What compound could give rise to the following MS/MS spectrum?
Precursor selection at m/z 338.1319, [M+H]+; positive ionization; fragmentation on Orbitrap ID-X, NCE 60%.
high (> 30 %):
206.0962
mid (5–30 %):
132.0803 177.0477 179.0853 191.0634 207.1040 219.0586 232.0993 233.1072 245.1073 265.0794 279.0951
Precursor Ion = C19H20N3OS+
Fragments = 279.0951 C17H15N2S+; 265.0794 C16H13N2S+; 233.1072 C16H13N2+; 191.0634 C10H11N2S+; 177.0477 C9H9N2S+
Formula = C19H19N3OS
Smiles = CNC(=O)CSc1ncc(-c2ccccc2)n1-c1ccccc1C
